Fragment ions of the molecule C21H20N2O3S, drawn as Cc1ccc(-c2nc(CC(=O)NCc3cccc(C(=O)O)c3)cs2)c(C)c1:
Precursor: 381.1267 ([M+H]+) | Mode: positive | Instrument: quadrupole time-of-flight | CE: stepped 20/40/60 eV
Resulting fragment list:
strong (>30%): 381.127 [C21H21N2O3S+] 202.069 [C12H12NS+] 135.045 [C8H7O2+] 132.081 [C9H10N+]
medium (5-30%): 363.116 [C21H19N2O2S+] 230.064 [C13H12NOS+] 77.039 [C6H5+] 70.995
weak (<5%): 204.068 134.060 [C8H8NO+] 107.049 [C7H7O+] 79.054 [C6H7+]
CCS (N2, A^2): 190.6
